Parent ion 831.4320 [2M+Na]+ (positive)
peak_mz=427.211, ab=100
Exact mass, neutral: 404.2212. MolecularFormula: C24H28N4O2. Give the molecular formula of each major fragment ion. 427.211 C24H28N4NaO2+. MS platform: Bruker timsTOF Pro 2. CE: 60 eV. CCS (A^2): 289.9.
